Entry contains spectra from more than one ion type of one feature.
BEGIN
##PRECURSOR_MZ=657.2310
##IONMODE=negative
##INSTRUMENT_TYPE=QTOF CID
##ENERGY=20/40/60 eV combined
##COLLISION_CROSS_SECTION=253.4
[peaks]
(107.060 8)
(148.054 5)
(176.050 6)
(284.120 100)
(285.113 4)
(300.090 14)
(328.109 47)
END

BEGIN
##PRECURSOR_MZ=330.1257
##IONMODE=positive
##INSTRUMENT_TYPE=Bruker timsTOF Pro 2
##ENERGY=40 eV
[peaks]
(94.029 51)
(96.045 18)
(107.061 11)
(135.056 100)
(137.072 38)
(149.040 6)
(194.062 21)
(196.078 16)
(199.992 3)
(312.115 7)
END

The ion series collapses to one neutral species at 329.1191 from 657.2310 as [2M-H]-, 329.1184 from 330.1257 as [M+H]+.
formula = C17H16FN3O3
fragments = from the [2M-H]- precursor, 284.120 C16H15FN3O-; 107.060 C6H7N2-
smiles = Cc1ncc(C(=O)N2CCc3cc(F)c(C(=O)O)cc3C2)c(C)n1
name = 2-(2,4-dimethylpyrimidine-5-carbonyl)-6-fluoro-1,2,3,4-tetrahydroisoquinoline-7-carboxylic acid
